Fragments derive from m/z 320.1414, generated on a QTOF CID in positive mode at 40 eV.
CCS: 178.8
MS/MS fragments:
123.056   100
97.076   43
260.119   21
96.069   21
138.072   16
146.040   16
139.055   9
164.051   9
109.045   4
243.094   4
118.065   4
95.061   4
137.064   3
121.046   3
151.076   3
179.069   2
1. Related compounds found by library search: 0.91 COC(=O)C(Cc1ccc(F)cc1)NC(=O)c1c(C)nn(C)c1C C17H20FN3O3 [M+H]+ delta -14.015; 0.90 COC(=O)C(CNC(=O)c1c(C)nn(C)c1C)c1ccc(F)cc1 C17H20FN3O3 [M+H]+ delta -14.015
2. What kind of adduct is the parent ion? [M+H]+
3. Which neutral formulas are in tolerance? C18H22ClNO2 (+0.7 ppm), C17H22NO3P (+1.2 ppm), C16H18FN3O3 (+2.8 ppm), C10H23ClFN3O5 (+9.7 ppm); 45 CHNOPSFCl formulas within 10 ppm
4. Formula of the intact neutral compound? C16H18FN3O3
5. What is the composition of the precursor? C16H19FN3O3+
6. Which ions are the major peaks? 260.119 C14H15FN3O+, 146.040 C9H5FN+, 138.072 C8H9FN+, 97.076 C5H9N2+, 96.069 C5H8N2+
7. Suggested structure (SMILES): c1(F)ccc(CC(NC(=O)c2cnn(C)c2C)C(=O)OC)cc1
